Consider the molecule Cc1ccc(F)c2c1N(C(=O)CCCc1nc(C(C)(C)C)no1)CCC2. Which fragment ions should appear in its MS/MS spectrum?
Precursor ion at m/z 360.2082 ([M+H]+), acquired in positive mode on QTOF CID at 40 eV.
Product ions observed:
# strong, > 30 %
234.129, 166.103
# medium, 5–30 %
138.072, 139.051, 192.083, 164.051, 111.056, 220.114
Ion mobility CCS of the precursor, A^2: 188.2
